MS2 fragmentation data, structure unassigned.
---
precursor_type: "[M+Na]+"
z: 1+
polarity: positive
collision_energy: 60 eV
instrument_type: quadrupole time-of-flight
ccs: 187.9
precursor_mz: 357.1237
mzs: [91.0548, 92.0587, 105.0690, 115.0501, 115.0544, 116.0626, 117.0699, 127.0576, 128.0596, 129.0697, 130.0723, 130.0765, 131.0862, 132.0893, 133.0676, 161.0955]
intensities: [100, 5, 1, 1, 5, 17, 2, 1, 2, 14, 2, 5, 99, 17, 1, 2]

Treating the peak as [M+Na]+ leaves a neutral of 357.1237 - 22.9892 = 334.1345 Da.
Mass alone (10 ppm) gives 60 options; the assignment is C17H22N2O3S, error -1.9 ppm, RDBE 8.
Peak-by-peak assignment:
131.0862 C10H11+, loss of C7H11N2NaO3S
129.0697 C10H9+, loss of C7H13N2NaO3S
116.0626 C9H8+, loss of C8H14N2NaO3S
115.0544 C9H7+, loss of C8H15N2NaO3S
91.0548 C7H7+, loss of C10H15N2NaO3S; benzyl/tropylium
Cleaved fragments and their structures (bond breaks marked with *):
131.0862 *C1CCCc2ccccc21
129.0697 *C1CCCc2ccccc21
116.0626 *CCCc1ccccc1*
115.0544 *CCCc1ccccc1*
Note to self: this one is CC(C)(C)c1nc(CS(=O)(=O)C2CCCc3ccccc32)no1, C17H22N2O3S.
